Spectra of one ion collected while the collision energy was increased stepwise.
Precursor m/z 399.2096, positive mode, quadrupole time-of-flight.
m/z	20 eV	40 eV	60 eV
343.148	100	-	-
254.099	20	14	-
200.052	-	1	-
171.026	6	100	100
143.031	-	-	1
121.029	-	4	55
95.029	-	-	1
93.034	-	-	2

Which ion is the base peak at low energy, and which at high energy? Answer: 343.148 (C16H21F2N2O4+) and 171.026 (C8H5F2O2+), respectively.
adduct: [M+H]+
fragments: 343.148 C16H21F2N2O4+; 254.099 C13H14F2NO2+; 171.026 C8H5F2O2+; 121.029 C7H5O2+
formula: C20H28F2N2O4
smiles: CN(CC(=O)OC(C)(C)C)C1CCN(C(=O)c2ccc(OC(F)F)cc2)CC1
